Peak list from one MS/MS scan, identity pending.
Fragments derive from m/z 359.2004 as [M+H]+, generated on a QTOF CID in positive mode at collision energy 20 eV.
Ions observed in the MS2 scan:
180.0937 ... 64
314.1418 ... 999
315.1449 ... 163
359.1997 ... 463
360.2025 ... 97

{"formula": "C18H23FN6O", "groups": "amide; pyridine; pyrrolidine; pyrimidine", "smiles": "CN(C)C(=O)c1ccc(N(C)CC2CC(F)CN2c2ccncn2)nc1"}
